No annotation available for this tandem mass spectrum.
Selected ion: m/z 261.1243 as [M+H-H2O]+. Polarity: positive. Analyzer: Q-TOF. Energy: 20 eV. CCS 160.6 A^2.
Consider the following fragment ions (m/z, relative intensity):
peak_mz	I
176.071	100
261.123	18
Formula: C14H18N2O4
Smiles: O=C(CN(Cc1cc(=O)c(O)co1)C1CC1)NC1CC1
